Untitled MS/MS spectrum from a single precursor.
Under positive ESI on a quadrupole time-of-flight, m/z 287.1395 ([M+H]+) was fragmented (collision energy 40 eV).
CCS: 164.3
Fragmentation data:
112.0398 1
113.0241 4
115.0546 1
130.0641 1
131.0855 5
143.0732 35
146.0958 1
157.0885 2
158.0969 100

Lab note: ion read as [M+H]+, so M = 287.1395 - 1.0073 = 286.1322 Da.
Accurate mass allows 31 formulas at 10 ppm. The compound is C16H18N2O3 (+1.7 ppm, 9 rings plus double bonds).
Identify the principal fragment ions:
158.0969 C11H12N+, loss of C5H7NO3
143.0732 C10H9N+, loss of C6H10NO3
113.0241 C5H5O3+, loss of C11H14N2
Cleavage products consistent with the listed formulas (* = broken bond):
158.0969 *CCc1c[nH]c2cccc(C)c12
143.0732 *Cc1c[nH]c2cccc(C)c12
113.0241 *C(=O)C1CC1C(=O)O
The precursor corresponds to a C16H18N2O3 species with structure Cc1cccc2[nH]cc(CCNC(=O)C3CC3C(=O)O)c12.
